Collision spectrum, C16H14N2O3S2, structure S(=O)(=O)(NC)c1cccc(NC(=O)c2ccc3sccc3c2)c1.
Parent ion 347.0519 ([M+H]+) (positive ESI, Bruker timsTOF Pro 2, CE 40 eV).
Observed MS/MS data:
strong (>30%): 161.006 [C9H5OS+]
medium (5-30%): 133.011 [C8H5S+] 137.035 163.002 219.069 234.038 [C15H8NS+] 252.048 [C15H10NOS+]
weak (<5%): 85.065 135.027 [C8H7S+] 146.958 190.066
Collision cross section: 185.6
